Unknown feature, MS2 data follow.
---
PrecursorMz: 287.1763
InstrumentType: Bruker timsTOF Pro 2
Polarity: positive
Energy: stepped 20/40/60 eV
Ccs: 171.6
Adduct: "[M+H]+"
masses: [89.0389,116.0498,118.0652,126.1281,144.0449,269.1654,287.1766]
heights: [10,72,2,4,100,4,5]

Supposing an [M+H]+ ion, M works out to 287.1763 - 1.0073 = 286.1690 Da.
Of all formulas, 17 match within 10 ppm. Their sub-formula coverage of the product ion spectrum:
C10H22N8S +0.7 ppm, 8%
C8H24FN6O2P +2.7 ppm, 56%
C17H22N2O2 +3.1 ppm, 100%
C10H19FN8O +8.5 ppm, 8%
C12H20F2N6 -9.5 ppm, 8%
Best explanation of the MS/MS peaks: C17H22N2O2 (+3.1 ppm, RDBE 8).
How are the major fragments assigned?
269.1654 C17H21N2O+, loss of water (H2O)
144.0449 C9H6NO+, loss of C8H17NO
126.1281 C8H16N+, loss of C9H7NO2
116.0498 C8H6N+, loss of C9H17NO2
Bond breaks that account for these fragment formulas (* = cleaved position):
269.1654 *C(CNC(=O)c1cccc2[nH]ccc12)C1CCCCC1
144.0449 *C(=O)c1cccc2[nH]ccc12
126.1281 *NCC(*)C1CCCCC1
116.0498 *c1cccc2[nH]ccc12
ID: O=C(NCC(O)C1CCCCC1)c1cccc2[nH]ccc12  FORMULA: C17H22N2O2
